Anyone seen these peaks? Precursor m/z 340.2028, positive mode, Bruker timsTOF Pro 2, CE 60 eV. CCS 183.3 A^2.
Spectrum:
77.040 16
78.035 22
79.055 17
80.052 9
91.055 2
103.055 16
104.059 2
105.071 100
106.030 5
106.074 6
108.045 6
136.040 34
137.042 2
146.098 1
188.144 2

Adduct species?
[M+H]+
Which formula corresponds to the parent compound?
C20H25N3O2
Give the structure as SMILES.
COc1ncccc1C(=O)NC1CCN(CCc2ccccc2)CC1
